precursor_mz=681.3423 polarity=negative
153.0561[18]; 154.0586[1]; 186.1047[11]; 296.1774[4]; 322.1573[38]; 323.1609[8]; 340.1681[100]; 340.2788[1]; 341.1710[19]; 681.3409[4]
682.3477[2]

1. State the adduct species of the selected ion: [2M-H]-
2. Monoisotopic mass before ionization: 341.1739
3. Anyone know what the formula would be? C19H23N3O3
4. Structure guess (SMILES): Cc1cc(C)n(-c2cccc(NC(=O)C3CCC(C(=O)O)CC3)c2)n1
5. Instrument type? Bruker timsTOF Pro 2
6. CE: 20/40/60 eV combined
7. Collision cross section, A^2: 272.6
